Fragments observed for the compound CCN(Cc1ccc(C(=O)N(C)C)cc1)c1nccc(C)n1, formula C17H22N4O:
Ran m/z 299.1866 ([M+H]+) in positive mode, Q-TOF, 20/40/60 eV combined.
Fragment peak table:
big peaks (> 30 %): 134.0968 [C9H12N+] / 162.0919 [C10H12NO+] / 299.1872 [C17H23N4O+]
mid-size peaks (5–30 %): 77.0392 [C6H5+] / 89.0391 [C7H5+] / 90.0468 [C7H6+] / 91.0545 [C7H7+] / 103.0547 [C8H7+] / 105.0703 / 118.0418 [C6H4N3+] / 118.0656 [C8H8N+] / 122.0716 [C6H8N3+] / 131.0495 [C9H7O+] / 136.0874 [C7H10N3+] / 150.1029 [C8H12N3+]
small peaks (≤ 5 %): 79.0547 [C6H7+] / 119.0723 [C8H9N+] / 133.0888 [C9H11N+] / 161.0837
Collision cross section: 177.4
